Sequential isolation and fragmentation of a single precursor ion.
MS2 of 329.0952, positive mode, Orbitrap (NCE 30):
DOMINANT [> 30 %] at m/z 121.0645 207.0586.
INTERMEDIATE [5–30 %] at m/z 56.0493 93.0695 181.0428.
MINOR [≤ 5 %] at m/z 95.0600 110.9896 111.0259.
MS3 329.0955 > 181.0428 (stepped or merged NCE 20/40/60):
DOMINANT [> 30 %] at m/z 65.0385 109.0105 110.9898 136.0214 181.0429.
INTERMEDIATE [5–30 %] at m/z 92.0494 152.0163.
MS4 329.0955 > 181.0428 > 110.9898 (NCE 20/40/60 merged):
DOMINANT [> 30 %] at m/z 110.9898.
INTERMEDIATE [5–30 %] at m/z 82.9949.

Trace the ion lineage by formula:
C17H17N2O3S+ -(C9H8O2)-> C8H9N2OS+
{"adduct": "[M+H]+", "formula": "C17H16N2O3S", "smiles": "CC(Oc1ccccc1)C(=O)NCc1cc(-c2cccs2)on1"}
